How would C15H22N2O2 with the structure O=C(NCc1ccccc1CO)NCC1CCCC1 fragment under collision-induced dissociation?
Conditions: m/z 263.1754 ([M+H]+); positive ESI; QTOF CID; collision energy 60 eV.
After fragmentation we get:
77.039  89 C6H5+
91.054  100 C7H7+
93.070  73 C7H9+
103.052  2
103.056  4 C8H7+
117.059  2 C8H7N+
120.081  34 C8H10N+
Ion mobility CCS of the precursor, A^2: 166.2
